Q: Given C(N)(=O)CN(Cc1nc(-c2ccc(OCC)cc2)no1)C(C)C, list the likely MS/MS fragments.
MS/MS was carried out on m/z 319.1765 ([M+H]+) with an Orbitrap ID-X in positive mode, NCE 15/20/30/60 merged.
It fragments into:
42.0337 38 C2H4N+
59.0601 69 C2H7N2+
72.0805 47 C4H10N+
87.0550 136 C3H7N2O+
129.1019 999 C6H13N2O+
260.1032 43 C13H14N3O3+
277.1299 63 C13H17N4O3+
319.1765 28 C16H23N4O3+
